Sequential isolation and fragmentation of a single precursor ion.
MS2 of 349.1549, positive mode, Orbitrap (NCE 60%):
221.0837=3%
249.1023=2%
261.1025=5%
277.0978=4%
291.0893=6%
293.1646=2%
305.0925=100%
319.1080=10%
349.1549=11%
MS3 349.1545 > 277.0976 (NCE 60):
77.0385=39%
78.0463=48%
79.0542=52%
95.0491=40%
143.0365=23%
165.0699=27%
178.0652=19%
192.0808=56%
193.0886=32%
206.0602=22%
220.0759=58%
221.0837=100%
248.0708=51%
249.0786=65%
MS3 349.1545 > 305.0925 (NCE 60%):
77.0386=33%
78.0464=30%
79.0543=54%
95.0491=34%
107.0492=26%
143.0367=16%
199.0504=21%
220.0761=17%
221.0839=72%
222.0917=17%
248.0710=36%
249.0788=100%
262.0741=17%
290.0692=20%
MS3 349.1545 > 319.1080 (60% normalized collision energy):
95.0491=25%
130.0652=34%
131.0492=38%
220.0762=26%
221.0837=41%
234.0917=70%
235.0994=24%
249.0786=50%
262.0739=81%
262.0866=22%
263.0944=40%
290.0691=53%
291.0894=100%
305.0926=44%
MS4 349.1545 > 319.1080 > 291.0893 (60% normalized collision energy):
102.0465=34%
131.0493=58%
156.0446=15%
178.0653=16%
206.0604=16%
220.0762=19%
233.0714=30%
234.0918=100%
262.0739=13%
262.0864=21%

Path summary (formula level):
C21H21N2O3+ -(C4H8O)-> C17H13N2O2+
C21H21N2O3+ -(C3H8)-> C18H13N2O3+
C21H21N2O3+ -(C2H6)-> C19H15N2O3+ -(CH2N)-> C18H13NO3+
{"adduct": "[M+H]+", "formula": "C21H20N2O3", "smiles": "o1c(-c2cc3ccc(N(CC)CC)cc3oc2=O)nc2cc(C)ccc12"}
